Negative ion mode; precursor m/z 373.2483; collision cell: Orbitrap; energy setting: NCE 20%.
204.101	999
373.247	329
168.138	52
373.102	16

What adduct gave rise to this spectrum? [M-H]-. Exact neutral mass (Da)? 374.2569. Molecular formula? C22H34N2O3. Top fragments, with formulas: 204.101 C12H14NO2-; 168.138 C10H18NO-. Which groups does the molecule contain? amide; alcohol; benzene ring. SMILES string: CC(CO)NC(=O)C(Cc1ccccc1)NC(=O)C1CCC(C(C)C)CC1.
